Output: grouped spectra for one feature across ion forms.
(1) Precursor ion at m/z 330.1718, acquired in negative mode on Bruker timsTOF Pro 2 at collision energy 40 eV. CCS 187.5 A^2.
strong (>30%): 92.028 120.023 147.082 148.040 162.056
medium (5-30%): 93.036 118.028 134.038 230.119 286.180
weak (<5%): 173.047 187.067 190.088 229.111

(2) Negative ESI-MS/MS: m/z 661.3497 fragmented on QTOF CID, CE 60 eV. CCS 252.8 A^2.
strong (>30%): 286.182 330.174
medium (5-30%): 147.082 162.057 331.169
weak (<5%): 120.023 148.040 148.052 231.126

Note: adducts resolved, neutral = 331.1791 from 330.1718 as [M-H]-; 331.1785 from 661.3497 as [2M-H]-.
{"formula": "C19H25NO4", "fragments": "from the [M-H]- precursor, 162.056 C9H8NO2-, 148.040 C8H6NO2-, 147.082 C10H11O-, 120.023 C7H4O2-, 92.028 C6H4O-", "smiles": "O=C(O)CC1CCCN(C(=O)c2ccc(OCC3CC3)cc2)CC1", "name": "2-{1-[4-(cyclopropylmethoxy)benzoyl]azepan-4-yl}acetic acid"}
